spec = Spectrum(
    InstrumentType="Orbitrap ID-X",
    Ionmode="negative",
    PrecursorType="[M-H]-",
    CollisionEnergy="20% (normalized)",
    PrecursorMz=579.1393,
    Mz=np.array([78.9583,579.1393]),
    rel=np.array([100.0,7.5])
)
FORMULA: C23H26FN6O9P
RDBE: 14
CLASS: Benzenoids > Benzene and substituted derivatives > Aniline and substituted anilines
SMILES: COc1cc(Nc2ncc(F)c(Nc3ccc4c(n3)N(COP(=O)(O)O)C(=O)C(C)(C)O4)n2)cc(OC)c1OC
NAME: Fostamatinib
